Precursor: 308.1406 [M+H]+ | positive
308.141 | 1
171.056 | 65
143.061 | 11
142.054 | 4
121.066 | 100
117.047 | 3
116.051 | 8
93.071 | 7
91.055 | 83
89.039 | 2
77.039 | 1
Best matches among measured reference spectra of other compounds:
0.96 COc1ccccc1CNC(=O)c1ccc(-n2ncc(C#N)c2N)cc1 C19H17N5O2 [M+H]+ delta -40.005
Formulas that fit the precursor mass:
C17H22ClNO2 (-1.9 ppm), C9H19FN7O2P (+3.7 ppm), C18H17N3O2 (+4.1 ppm); 31 CHNOPSFCl formulas within 10 ppm
So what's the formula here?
C18H17N3O2
Fingerprint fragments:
91.055 = benzyl/tropylium
What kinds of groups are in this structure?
amide, methoxy, benzene ring, pyrazole
Structure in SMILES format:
COc1ccccc1CNC(=O)c1ccc(-n2cccn2)cc1
Which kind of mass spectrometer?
Bruker timsTOF Pro 2
Collision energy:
20/40/60 eV combined
CCS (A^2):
242.1
